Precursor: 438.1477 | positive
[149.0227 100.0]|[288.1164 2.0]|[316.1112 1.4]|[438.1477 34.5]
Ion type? [M+H]+
What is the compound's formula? C23H23N3O4S
Q: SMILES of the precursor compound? COc1ccc(Cc2nnc(C3CCN(C(=O)c4ccc5c(c4)OCO5)CC3)s2)cc1
Instrument: Orbitrap ID-X
Energy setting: 20% (normalized)
